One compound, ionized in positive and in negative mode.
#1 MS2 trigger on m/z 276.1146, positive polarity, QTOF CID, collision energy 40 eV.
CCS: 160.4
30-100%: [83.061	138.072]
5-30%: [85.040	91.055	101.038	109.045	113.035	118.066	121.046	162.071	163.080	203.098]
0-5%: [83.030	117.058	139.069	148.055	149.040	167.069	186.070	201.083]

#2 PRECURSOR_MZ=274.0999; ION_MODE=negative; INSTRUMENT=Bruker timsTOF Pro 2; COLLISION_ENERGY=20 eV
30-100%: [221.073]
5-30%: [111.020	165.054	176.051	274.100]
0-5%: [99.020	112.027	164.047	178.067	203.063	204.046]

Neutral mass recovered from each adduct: 275.1073 from 276.1146 as [M+H]+; 275.1072 from 274.0999 as [M-H]-.
- Elemental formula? C14H14FN3O2
- Fragment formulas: from the [M-H]- precursor, 221.073 C11H10FN2O2-; 178.067 C10H9FNO-; 176.051 C10H7FNO-; 165.054 C7H7N3O2-; 111.020 C4H3N2O2-
- SMILES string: N#CCCC1NC(=O)C(Cc2cccc(F)c2)NC1=O
- Record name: 3-{5-[(3-fluorophenyl)methyl]-3,6-dioxopiperazin-2-yl}propanenitrile
